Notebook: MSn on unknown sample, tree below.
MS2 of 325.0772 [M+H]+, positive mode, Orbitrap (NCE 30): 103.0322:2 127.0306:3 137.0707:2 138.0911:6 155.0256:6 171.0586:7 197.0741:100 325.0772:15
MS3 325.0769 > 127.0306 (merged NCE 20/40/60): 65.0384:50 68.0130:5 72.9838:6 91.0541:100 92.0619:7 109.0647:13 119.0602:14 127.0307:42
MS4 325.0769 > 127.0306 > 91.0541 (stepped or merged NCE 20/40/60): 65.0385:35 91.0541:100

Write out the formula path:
C15H18ClN2O2S+ -(C8H10N2O2S)-> C7H8Cl+ -(ClH)-> C7H7+
{"formula": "C15H17ClN2O2S", "smiles": "CCCc1cc(=O)nc(SCCOc2ccc(Cl)cc2)[nH]1"}
